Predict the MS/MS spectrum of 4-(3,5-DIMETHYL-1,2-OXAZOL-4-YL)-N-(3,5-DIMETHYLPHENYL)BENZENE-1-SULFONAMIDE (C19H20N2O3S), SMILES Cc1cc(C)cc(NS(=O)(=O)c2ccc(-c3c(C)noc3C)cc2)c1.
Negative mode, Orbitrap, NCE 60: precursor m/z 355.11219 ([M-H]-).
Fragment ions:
# big peaks (>30%)
120.08118 [C8H10N-] / 222.12785 / 171.06810 [C11H9NO-] / 119.07336 [C8H9N-]
# mid-size peaks (5-30%)
276.12555 / 130.06541 [C9H8N-] / 220.11212 / 172.07579 [C11H10NO-] / 129.05759 [C9H7N-] / 119.04944 / 174.05510 / 233.10736 / 275.11826 / 314.08337 / 248.13121 / 145.05234
